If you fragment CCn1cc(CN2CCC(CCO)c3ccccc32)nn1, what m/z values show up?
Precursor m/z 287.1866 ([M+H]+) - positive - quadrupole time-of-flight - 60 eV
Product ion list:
dominant | 132.0814	117.0578
intermediate | 130.0657	168.0814	144.0815	115.0548	131.0732	167.0735	106.0659	158.0970	143.0737	154.0661	105.0701	77.0396	156.0815	142.0661
minor | 91.0549	157.0900	146.0965	180.0806
